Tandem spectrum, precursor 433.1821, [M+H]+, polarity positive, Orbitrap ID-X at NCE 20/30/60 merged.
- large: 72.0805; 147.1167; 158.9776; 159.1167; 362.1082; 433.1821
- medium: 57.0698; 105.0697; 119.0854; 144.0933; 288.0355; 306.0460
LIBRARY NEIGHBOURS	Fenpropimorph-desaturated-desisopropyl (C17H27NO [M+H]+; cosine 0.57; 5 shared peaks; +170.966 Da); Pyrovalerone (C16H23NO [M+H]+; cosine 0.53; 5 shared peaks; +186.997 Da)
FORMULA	C22H29ClN4OS
SMILES	CSc1ncc(Cl)c(C(=O)NCC(c2ccc(C(C)(C)C)cc2)N2CCCC2)n1
